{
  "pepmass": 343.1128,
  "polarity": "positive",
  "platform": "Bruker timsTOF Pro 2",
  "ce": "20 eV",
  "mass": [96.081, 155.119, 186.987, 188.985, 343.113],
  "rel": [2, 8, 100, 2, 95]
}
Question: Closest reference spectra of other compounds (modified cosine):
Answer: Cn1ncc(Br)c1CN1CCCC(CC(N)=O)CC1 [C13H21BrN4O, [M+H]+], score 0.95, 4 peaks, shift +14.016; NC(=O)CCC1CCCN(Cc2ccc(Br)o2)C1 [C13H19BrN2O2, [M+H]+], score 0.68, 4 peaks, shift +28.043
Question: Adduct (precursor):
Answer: [M+H]+
Question: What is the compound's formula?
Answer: C14H23BrN4O
Question: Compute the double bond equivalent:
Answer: 5
Question: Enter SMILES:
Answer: C(N)(=O)CC1CCCN(Cc2c(Br)c(C)nn2C)CC1
Question: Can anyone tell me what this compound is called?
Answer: 2-{1-[(4-bromo-1,3-dimethyl-1H-pyrazol-5-yl)methyl]azepan-4-yl}acetamide
